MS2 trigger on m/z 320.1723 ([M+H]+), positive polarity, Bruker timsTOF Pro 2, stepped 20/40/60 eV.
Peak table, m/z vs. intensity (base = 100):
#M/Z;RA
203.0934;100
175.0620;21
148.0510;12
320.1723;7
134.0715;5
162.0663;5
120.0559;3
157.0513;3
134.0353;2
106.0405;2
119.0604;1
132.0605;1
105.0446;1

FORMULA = C15H21N5O3
RDBE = 8
GROUPS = carboxylic acid, amide, pyrazole
SMILES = C(C)CN(CC(=O)O)C(=O)c1cn(C)nc1-c1cnn(CC)c1
NAME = 2-(1-{1'-ethyl-1-methyl-1H,1'H-[3,4'-bipyrazol]-4-yl}-N-propylformamido)acetic acid
